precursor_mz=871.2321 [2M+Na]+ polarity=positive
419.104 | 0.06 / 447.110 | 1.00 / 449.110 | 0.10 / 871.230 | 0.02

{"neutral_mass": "424.1205", "formula": "C21H20N4O4S", "instrument": "Bruker timsTOF Pro 2", "collision_energy": "20 eV", "ccs": "277.5"}
